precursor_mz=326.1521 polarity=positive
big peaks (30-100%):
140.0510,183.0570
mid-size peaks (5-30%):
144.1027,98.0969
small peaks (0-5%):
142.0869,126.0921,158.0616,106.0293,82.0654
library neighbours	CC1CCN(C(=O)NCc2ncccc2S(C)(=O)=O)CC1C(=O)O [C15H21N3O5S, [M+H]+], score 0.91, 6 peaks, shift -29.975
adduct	[M+H]+
candidate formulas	C17H24ClNO3 (+1.1 ppm), C15H26ClF2NS (+1.7 ppm), C15H20FN3O4 (+3.2 ppm), C10H23N5O5S (+8.7 ppm), C14H23F3NO2P (+9.1 ppm); 38 CHNOPSFCl formulas within 10 ppm
formula	C15H20FN3O4
fragments	183.0570 C8H8FN2O2+; 144.1027 C7H14NO2+; 142.0869 C7H12NO2+; 140.0510 C7H7FNO+; 98.0969 C6H12N+
rdbe	7
smiles	COc1ccnc(CNC(=O)N2CCC(C)(C(=O)O)CC2)c1F
instrument	Bruker timsTOF Pro 2
collision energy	40 eV
ccs	176.1
